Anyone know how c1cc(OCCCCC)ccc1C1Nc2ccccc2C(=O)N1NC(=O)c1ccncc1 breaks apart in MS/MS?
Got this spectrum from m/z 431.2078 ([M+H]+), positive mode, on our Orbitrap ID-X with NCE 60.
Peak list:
moz: [92.0490, 120.0439, 130.0284, 196.0755, 224.0706, 294.1497]
int: [9, 43, 22, 6, 100, 3]
